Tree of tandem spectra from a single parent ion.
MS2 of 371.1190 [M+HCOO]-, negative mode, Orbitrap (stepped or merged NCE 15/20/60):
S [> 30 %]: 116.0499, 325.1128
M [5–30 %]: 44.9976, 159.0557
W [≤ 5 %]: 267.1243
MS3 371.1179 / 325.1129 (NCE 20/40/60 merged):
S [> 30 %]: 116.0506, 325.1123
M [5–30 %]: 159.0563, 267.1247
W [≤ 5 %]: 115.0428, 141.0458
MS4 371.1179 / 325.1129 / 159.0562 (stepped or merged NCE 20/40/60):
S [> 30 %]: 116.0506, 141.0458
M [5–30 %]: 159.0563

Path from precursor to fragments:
C18H19N4O3S-, minus CH2O2 gives C17H17N4OS-, minus C8H10N2S gives C9H7N2O-
formula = C17H18N4OS
smiles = O=C(NC1CCN(c2nccs2)CC1)c1ccc2cc[nH]c2c1
